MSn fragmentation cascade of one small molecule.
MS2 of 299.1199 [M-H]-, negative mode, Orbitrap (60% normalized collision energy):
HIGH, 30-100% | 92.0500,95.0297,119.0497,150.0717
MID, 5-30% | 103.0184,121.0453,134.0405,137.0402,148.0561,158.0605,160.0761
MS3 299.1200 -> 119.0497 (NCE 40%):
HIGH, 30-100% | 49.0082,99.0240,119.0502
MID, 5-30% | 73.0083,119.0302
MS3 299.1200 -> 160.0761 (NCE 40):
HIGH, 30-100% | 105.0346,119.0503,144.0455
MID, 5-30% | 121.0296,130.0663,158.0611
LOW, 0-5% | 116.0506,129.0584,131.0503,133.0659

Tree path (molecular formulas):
C17H16FN2O2- -(C9H9FN2O)-> C8H7O-
C17H16FN2O2- -(C7H6FNO)-> C10H10NO-
State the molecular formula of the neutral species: C17H17FN2O2
Identify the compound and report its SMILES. O=C(Nc1ccccc1)N1CCOC(c2ccc(F)cc2)C1
